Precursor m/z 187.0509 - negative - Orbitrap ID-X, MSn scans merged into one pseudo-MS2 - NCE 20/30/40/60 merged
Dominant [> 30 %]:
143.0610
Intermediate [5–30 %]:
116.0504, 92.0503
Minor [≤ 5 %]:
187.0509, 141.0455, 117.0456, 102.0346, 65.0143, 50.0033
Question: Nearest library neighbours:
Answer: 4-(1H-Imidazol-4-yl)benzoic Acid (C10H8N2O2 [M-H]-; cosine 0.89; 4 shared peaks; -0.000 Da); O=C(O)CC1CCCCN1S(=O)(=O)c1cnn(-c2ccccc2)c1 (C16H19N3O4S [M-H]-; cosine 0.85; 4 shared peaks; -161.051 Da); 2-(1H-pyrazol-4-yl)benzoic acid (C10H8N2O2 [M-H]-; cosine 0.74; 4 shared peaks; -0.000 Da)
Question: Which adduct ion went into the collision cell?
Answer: [M-H]-
Question: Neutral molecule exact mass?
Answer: 188.0586
Question: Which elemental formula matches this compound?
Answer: C10H8N2O2
Question: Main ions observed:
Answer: 143.0610 C9H7N2-
Question: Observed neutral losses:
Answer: CO2 (carbon dioxide) to 143.0610
Question: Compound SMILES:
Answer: Nc1c(C(=O)O)cnc2ccccc12
Question: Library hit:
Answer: 4-aminoquinoline-3-carboxylic Acid
